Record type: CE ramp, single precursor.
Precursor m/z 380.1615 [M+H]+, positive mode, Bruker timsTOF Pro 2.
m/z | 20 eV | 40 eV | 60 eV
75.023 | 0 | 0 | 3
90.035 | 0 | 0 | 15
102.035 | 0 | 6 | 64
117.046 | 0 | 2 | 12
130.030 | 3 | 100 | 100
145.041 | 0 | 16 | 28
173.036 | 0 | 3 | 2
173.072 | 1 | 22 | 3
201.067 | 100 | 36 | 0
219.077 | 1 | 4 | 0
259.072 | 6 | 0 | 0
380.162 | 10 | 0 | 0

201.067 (C11H9N2O2+) is most intense at low collision energy but is overtaken by 130.030 (C8H4NO+) at high collision energy.
Give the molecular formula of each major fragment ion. 201.067 C11H9N2O2+, 173.072 C10H9N2O+, 145.041 C8H5N2O+, 130.030 C8H4NO+, 117.046 C7H5N2+, 102.035 C7H4N+. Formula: C21H21N3O4. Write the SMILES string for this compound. CCn1nc(C(=O)OCC(=O)Nc2c(C)cccc2C)c2ccccc2c1=O. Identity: [(2,6-dimethylphenyl)carbamoyl]methyl 3-ethyl-4-oxo-3,4-dihydrophthalazine-1-carboxylate.
